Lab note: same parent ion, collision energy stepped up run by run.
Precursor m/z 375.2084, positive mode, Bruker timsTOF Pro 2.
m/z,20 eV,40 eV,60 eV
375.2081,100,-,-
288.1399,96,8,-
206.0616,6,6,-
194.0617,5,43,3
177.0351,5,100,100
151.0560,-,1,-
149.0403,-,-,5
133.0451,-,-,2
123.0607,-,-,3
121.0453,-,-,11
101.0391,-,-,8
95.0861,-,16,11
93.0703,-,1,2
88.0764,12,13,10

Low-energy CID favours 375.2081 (C21H28FN2O3+), whereas high-energy CID favours 177.0351 (C10H6FO2+).
adduct	[M+H]+
formula	C21H27FN2O3
smiles	Cc1c(C(=O)NCC2(N3CCOCC3)CCCCC2)oc2c(F)cccc12
